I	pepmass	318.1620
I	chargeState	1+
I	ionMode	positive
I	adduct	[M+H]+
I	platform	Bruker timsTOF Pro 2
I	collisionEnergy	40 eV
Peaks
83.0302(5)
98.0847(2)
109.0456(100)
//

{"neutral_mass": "317.1540", "candidate_formulas": "C17H20FN3O2 (+2.4 ppm), C15H25FNO3P (-2.8 ppm), C12H26F2NO4P (-6.4 ppm), C10H17F2N9O (+7.3 ppm); 31 CHNOPSFCl formulas within 10 ppm", "formula": "C17H20FN3O2", "precursor_ion": "C17H21FN3O2+", "fragments": "109.0456 C7H6F+", "diagnostic_ions": "109.0456 = fluorobenzyl", "smiles": "Cc1cc(C(=O)N2CCN(Cc3ccc(F)cc3)CC2C)no1"}
